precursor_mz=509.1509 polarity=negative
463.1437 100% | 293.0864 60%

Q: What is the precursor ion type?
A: [M+HCOO]-
Q: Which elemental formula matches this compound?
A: C19H28O13
Q: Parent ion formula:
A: C20H29O15-
Q: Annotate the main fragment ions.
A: 463.1437 C19H27O13-; 293.0864 C11H17O9-
Q: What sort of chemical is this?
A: Carbohydrates and carbohydrate conjugates
Q: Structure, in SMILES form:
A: C1(O)(CO)COC(OCC2OC(Oc3cc(OC)c(O)c(OC)c3)C(O)C(O)C2O)C1O
Q: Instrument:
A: Orbitrap ID-X
Q: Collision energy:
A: 15% (normalized)
